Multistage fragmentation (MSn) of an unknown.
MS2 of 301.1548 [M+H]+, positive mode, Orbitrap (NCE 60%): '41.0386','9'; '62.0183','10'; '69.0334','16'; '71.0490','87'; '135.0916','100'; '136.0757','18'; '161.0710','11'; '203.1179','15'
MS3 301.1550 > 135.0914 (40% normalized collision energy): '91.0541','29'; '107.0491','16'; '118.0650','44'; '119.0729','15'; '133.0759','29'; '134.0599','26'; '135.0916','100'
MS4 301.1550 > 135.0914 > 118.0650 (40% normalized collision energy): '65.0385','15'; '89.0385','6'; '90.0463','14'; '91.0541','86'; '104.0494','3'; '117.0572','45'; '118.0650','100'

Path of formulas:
C17H21N2O3+ -(C9H10O3)-> C8H11N2+ -(H3N)-> C8H8N+
Neutral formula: C17H20N2O3. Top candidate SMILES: O=C(Nc1ccc2c(c1)N(C(=O)C1CCCO1)CC2)C1CC1.
